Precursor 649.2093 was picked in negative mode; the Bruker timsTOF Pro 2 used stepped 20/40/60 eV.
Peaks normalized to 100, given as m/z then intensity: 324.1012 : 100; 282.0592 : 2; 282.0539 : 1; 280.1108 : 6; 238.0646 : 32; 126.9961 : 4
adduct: [2M-H]-
formula: C16H20ClNO4
smiles: c1(Cl)ccc(OC(C)C)c(C(=O)N2CCCC(C(=O)O)C2)c1
